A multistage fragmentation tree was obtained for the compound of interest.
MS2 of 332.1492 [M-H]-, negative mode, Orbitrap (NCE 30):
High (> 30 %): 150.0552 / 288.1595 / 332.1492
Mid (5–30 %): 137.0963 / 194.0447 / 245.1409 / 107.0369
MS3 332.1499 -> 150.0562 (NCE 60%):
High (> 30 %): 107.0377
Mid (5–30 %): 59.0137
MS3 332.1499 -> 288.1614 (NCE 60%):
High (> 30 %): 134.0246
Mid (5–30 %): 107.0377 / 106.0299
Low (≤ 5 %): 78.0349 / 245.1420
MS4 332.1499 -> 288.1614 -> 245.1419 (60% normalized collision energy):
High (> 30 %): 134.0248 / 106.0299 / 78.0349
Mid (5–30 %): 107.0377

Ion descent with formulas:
C18H22NO5- -(C10H14O3)-> C8H8NO2-
C18H22NO5- -(CO2)-> C17H22NO3- -(C2H3O)-> C15H19NO2-
Q: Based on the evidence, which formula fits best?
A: C18H23NO5
Q: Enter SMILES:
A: CC(=O)Oc1ccc(NC(=O)CCC2CCCCC2)c(C(=O)O)c1
